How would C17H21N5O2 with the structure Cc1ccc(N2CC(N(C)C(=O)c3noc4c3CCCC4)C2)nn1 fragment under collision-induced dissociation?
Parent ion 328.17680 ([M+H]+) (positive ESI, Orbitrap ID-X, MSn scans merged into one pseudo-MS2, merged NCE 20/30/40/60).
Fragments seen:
5–30 %: 241.10834, 240.10054, 219.11270, 207.11271, 189.10207, 149.08195, 124.08665, 108.06805. > 30 %: 328.17661, 269.13967, 148.08666, 122.07098.
